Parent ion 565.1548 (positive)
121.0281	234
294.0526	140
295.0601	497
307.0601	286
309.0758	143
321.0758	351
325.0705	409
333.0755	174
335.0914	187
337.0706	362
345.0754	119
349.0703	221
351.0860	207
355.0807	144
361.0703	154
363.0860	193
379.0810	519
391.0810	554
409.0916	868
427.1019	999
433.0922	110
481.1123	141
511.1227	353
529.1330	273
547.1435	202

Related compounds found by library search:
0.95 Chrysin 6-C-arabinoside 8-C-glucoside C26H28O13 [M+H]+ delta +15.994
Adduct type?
[M+H]+
Candidate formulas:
C15H32F3N4O11PS (-0.5 ppm), C26H28O14 (-0.7 ppm), C17H25ClF4N8O7 (+0.8 ppm), C37H19F3N2O (+4.6 ppm), C24H35ClFN2O4PS2 (+4.8 ppm); 387 CHNOPSFCl formulas within 5 ppm
Composition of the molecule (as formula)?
C26H28O14
MS2 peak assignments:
511.1227 C26H23O11+; 427.1019 C22H19O9+; 409.0916 C22H17O8+; 391.0810 C22H15O7+; 379.0810 C21H15O7+; 337.0706 C19H13O6+; 325.0705 C18H13O6+; 295.0601 C17H11O5+
Biosynthetic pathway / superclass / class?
Shikimates and Phenylpropanoids / Flavonoids
Enter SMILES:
Oc1c(C2OCC(O)C(O)C2O)c(O)c(C2OC(CO)C(O)C(O)C2O)c2oc(-c3ccc(O)cc3)cc(=O)c12
Name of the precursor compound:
Vicenin-1
Occurs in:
Passiflora incarnata, Vicia faba, Vitex polygama, Trigonella foenum-graecum and others
Instrument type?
Orbitrap ID-X, MSn scans merged into one pseudo-MS2
Collision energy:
stepped or merged NCE 20/30/40/60
